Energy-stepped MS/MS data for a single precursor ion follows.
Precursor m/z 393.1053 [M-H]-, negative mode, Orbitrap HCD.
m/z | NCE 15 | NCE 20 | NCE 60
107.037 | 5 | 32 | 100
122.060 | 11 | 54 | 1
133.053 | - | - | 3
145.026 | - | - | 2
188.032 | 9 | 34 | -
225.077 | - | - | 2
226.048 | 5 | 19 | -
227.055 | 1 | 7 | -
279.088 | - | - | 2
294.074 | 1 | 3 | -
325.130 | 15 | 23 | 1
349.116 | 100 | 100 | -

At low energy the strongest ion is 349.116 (C18H16F3N2O2-), but at high energy 107.037 (C6H5NO-) outgrows it.
Major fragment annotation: 349.116 C18H16F3N2O2-, 122.060 C7H8NO-, 107.037 C6H5NO-
Provide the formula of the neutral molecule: C19H17F3N2O4
Structural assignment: c1c(C(=O)NCC2CN(c3ccc(OC)cc3)C(=O)O2)cccc1C(F)(F)F
